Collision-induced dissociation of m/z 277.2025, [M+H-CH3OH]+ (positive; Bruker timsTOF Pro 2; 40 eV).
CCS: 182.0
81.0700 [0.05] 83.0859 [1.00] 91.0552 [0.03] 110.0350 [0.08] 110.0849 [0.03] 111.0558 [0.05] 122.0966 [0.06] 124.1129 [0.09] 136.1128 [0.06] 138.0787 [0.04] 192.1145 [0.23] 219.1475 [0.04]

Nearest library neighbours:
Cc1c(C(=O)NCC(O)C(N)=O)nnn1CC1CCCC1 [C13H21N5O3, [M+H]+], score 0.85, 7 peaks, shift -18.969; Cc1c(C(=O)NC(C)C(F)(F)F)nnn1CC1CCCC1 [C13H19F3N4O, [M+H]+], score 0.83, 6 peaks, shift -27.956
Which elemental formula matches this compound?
C16H28N4O2
Can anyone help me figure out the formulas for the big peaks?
192.1145 C10H14N3O+; 110.0350 C4H4N3O+; 83.0859 C6H11+
Translate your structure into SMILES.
CCC(C)(CNC(=O)c1nnn(CC2CCCC2)c1C)OC
